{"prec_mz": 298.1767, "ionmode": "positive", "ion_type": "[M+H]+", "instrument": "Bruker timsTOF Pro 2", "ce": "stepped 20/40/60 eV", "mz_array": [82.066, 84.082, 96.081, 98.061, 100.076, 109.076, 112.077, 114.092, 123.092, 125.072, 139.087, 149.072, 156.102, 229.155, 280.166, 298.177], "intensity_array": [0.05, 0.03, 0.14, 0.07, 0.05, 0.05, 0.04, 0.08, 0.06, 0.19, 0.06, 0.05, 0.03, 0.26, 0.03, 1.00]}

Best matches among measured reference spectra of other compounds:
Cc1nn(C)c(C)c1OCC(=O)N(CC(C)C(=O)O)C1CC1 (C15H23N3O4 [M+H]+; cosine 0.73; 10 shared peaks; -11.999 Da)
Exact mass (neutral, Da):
297.1689
Possible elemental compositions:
C14H23N3O4 (+1.9 ppm), C12H20FN7O (-6.4 ppm), C14H23F4NO (-7.2 ppm); 18 CHNOPSFCl formulas within 10 ppm
Formula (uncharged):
C14H23N3O4
MS2 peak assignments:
125.072 C6H9N2O+, 114.092 C6H12NO+, 96.081 C6H10N+
Groups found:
amide; alcohol; piperidine; pyrazole
2D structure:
Cc1nn(C)c(C)c1OCC(=O)N1CCCC(O)(CO)C1
Name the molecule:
1-[3-hydroxy-3-(hydroxymethyl)piperidin-1-yl]-2-[(1,3,5-trimethyl-1H-pyrazol-4-yl)oxy]ethan-1-one
